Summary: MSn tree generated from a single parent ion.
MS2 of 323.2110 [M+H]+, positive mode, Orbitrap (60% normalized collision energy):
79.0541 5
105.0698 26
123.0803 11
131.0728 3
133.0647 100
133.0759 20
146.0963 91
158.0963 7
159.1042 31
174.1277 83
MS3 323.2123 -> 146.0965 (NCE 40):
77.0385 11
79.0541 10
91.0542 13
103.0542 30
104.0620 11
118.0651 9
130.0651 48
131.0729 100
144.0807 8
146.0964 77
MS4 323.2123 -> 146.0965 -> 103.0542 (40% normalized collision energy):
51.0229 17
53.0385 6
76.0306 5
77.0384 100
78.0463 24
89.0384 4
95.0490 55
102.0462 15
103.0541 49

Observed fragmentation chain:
C21H27N2O+ -(C11H15NO)-> C10H12N+ -(C2H5N)-> C8H7+
- State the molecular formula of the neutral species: C21H26N2O
- 2D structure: Cc1ccc(C(=O)NCCc2ccc3c(c2)CCCN3C)cc1C
